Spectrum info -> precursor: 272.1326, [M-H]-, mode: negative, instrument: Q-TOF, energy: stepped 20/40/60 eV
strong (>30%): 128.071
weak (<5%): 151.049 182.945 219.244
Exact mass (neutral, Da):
273.1401
The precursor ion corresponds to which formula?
C11H16F2N5O-
Fragmentation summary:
151.049 C5H5N5O-
Formula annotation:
C11H17F2N5O
What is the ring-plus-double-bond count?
5
Q: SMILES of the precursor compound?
CCn1nncc1CNC(=O)N1CCCC1C(F)F
